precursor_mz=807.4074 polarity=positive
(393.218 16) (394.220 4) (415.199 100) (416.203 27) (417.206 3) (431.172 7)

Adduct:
[2M+Na]+
What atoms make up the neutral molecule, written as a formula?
C24H28N2O3
Q: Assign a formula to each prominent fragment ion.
415.199 C24H28N2NaO3+
Instrument:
Bruker timsTOF Pro 2
CE:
40 eV
CCS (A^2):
281.1
